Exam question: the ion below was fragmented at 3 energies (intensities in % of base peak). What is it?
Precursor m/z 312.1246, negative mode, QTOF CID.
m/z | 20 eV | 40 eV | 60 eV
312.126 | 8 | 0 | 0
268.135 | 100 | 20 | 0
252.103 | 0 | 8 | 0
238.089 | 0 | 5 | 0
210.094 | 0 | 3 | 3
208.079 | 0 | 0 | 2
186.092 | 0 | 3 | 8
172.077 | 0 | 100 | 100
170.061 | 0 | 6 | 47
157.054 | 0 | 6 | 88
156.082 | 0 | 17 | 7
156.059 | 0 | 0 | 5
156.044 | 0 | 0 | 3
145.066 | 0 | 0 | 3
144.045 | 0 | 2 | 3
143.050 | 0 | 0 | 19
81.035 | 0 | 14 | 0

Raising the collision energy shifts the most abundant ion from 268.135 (C17H18NO2-) to 172.077 (C11H10NO-).
adduct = [M-H]-
fragments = 268.135 C17H18NO2-; 172.077 C11H10NO-; 170.061 C11H8NO-; 157.054 C10H7NO-; 156.082 C11H10N-; 143.050 C10H7O-; 81.035 C5H5O-
formula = C18H19NO4
smiles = COc1ccc2c(c1)C1(CC1)CN(Cc1ccc(C(=O)O)o1)C2
name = 5-({6'-methoxy-2',3'-dihydro-1'H-spiro[cyclopropane-1,4'-isoquinolin]-2'-yl}methyl)furan-2-carboxylic acid
